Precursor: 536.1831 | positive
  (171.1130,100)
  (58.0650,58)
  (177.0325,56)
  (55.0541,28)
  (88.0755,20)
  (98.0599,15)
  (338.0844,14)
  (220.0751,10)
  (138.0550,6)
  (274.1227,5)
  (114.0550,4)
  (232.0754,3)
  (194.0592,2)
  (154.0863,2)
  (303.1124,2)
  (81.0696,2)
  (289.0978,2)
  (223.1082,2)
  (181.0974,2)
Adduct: [M+H]+
Candidate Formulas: C23H29F4N3O5S (-1.1 ppm), C16H32ClF5N5O5P (+1.6 ppm), C22H35F5NO2PS2 (-1.6 ppm); 227 CHNOPSFCl formulas within 5 ppm
Formula: C23H29F4N3O5S
Fragments: 177.0325 C8H5F4+, 171.1130 C8H15N2O2+, 58.0650 C3H8N+
Groups: amide; sulfone; ketone; secondary amine; benzene ring; trifluoromethyl; aryl fluoride
Smiles: CCC(NC(=O)C(CS(=O)(=O)CC1CC1)NC(c1ccc(F)cc1)C(F)(F)F)C(=O)C(=O)NC1CC1
Instrument: Orbitrap ID-X
Collision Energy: NCE 30%
